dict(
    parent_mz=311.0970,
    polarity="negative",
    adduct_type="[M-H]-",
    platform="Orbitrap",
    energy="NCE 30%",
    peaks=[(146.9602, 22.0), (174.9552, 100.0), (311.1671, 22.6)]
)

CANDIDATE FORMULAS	C12H21FO6S (0.0 ppm), C16H16N4OS (-0.7 ppm), C8H20N6O3S2 (+1.4 ppm), C13H14F2N4O3 (+2.8 ppm); 25 CHNOPSFCl formulas within 5 ppm
FORMULA	C16H16N4OS
